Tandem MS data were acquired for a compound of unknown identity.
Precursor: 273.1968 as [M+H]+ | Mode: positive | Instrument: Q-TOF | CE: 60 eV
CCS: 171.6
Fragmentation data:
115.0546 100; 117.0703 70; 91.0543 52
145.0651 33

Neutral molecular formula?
C17H24N2O
Structure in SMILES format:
CN(C)C(CNC(=O)c1ccc2c(c1)CCC2)C1CC1
